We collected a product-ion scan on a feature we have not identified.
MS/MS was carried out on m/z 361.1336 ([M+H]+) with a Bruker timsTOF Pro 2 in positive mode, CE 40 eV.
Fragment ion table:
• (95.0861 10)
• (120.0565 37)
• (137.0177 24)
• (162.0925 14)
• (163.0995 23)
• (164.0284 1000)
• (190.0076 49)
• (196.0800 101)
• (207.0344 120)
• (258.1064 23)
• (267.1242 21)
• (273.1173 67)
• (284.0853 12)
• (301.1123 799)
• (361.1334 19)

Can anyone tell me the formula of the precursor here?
C17H21N4O3S+
What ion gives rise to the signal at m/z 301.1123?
C15H17N4OS+
Formula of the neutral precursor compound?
C17H20N4O3S
What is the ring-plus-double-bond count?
10
functional_groups:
ester; amide; methoxy; thiazole; pyrimidine
Can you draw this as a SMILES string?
COC(=O)C1(NC(=O)c2cnc(-c3ncccn3)s2)CCCCCC1
